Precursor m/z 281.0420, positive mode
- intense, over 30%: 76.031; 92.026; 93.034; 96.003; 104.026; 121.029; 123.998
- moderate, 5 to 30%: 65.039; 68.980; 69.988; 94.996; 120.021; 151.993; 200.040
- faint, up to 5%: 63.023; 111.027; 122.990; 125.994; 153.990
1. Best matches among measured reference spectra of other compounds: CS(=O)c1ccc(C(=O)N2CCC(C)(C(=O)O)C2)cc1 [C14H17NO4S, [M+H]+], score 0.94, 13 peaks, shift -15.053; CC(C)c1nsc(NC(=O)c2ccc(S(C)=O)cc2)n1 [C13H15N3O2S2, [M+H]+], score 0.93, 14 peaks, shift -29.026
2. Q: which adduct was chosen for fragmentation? [M+H]+
3. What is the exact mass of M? 280.0340
4. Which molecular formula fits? C12H12N2O2S2
5. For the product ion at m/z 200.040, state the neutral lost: CH5O2S
6. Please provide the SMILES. Cc1cnc(NC(=O)c2ccc(S(C)=O)cc2)s1
7. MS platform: Bruker timsTOF Pro 2
8. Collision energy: 60 eV
9. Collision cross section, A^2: 166.1
